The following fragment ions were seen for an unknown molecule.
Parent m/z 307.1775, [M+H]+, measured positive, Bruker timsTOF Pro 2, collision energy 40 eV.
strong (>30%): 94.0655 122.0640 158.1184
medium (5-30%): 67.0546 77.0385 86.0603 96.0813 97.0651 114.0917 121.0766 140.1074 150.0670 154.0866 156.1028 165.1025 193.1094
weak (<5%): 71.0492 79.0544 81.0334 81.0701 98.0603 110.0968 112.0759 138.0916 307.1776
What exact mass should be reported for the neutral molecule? 306.1692. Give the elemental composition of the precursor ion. C15H23N4O3+. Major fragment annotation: 158.1184 C8H16NO2+; 150.0670 C7H8N3O+; 140.1074 C8H14NO+; 114.0917 C6H12NO+; 97.0651 C6H9O+; 96.0813 C6H10N+; 94.0655 C6H8N+; 86.0603 C4H8NO+. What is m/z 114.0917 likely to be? C6H12NO+. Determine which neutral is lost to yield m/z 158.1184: C7H7N3O. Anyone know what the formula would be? C15H22N4O3. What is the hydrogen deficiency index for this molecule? 7. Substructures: amide, morpholine. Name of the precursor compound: 4-[3-(oxolan-2-yl)morpholine-4-carbonyl]-4,5,6,7-tetrahydro-1H-1,2,3-benzotriazole. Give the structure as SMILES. O=C(C1CCCc2[nH]nnc21)N1CCOCC1C1CCCO1.
